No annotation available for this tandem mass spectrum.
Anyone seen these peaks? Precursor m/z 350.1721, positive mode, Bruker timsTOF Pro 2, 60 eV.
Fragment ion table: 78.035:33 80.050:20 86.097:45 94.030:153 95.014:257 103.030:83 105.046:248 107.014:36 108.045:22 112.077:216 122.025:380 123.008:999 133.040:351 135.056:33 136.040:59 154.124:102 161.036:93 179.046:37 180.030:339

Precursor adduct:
[M+H]+
Elemental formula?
C17H23N3O5
Structure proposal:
CCCN1CCN(C(=O)c2cccn(CC(=O)O)c2=O)C(C)(C)C1=O
